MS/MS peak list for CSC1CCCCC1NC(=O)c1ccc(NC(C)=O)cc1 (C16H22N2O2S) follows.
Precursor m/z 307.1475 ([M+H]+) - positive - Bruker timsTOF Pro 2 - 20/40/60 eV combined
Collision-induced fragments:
65.0387; 4 C5H5+
92.0496; 27 C6H6N+
120.0448; 97 C7H6NO+
121.0291; 11
162.0557; 100 C9H8NO2+
307.1477; 6 C16H23N2O2S+
Collision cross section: 176.3
